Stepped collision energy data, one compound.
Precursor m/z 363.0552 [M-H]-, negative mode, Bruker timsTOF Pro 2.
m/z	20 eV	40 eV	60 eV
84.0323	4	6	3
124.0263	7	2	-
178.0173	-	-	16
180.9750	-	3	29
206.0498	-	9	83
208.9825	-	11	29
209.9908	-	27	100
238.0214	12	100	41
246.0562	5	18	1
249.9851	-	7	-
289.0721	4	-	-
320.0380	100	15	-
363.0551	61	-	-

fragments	238.0214 C10H9ClN3S-; 209.9908 C8H5ClN3S-; 206.0498 C10H9ClN3-; 178.0173 C8H5ClN3-
formula	C13H13ClN8OS
smiles	CCn1c(SCC(=O)Nc2nnn[nH]2)nnc1-c1cccc(Cl)c1
